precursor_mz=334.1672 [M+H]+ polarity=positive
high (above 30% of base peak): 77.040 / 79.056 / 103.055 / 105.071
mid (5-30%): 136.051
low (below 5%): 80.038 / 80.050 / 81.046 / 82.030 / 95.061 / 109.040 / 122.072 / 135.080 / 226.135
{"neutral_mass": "333.1590", "formula": "C19H19N5O", "fragments": "105.071 C8H9+; 103.055 C8H7+; 77.040 C6H5+", "smiles": "c1(CCn2cnc3c2CCN(C(=O)c2ccnnc2)C3)ccccc1", "instrument": "Bruker timsTOF Pro 2", "collision_energy": "60 eV", "ccs": "182.5"}
